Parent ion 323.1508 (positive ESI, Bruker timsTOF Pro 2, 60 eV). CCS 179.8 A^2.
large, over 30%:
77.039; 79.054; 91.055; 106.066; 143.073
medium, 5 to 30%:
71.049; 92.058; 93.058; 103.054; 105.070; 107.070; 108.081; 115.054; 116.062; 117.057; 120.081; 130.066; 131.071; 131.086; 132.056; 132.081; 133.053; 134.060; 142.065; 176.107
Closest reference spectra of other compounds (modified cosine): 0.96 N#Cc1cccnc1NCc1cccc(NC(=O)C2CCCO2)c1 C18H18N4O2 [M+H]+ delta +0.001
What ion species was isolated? [M+H]+
If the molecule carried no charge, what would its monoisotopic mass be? 322.1430
Composition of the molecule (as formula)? C18H18N4O2
Rings/DBs: 12
SMILES: c1ccc(CNc2ccc(C#N)cn2)cc1NC(=O)C1CCCO1
Proper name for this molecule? N-(3-{[(5-cyanopyridin-2-yl)amino]methyl}phenyl)oxolane-2-carboxamide
